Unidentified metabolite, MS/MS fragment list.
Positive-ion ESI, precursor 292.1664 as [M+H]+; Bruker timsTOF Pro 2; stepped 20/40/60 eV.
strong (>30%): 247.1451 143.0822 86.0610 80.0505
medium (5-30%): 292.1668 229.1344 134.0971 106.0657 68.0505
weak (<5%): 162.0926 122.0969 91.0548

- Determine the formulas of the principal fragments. 247.1451 C14H19N2O2+, 229.1344 C14H17N2O+, 143.0822 C6H11N2O2+, 86.0610 C4H8NO+, 80.0505 C5H6N+
- State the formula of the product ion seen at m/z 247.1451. C14H19N2O2+
- Based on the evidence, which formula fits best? C15H21N3O3
- Structural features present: amide; alcohol; tertiary amine; benzene ring; pyrrolidine
- Structure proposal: CCN(C(=O)CN1CC(O)CC1C(N)=O)c1ccccc1
- Assigned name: 1-{[ethyl(phenyl)carbamoyl]methyl}-4-hydroxypyrrolidine-2-carboxamide
